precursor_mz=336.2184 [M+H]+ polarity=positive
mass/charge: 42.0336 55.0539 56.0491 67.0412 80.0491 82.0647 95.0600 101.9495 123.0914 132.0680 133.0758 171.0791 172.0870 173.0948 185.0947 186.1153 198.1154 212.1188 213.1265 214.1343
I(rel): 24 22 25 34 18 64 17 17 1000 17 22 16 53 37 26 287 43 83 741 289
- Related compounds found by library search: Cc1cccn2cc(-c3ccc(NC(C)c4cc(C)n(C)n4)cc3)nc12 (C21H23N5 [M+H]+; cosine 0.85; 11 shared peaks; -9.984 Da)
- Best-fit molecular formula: C20H25N5
- Note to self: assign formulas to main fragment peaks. 214.1343 C13H16N3+; 213.1265 C13H15N3+; 212.1188 C13H14N3+; 186.1153 C12H14N2+; 123.0914 C7H11N2+
- Substructures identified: aniline nitrogen; benzene ring; imidazole; pyrazole
- Structure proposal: Cc1cc(C(C)Nc2ccc(-c3cn4c(n3)CCCC4)cc2)nn1C
- Instrument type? Orbitrap ID-X
- CE: NCE 60%
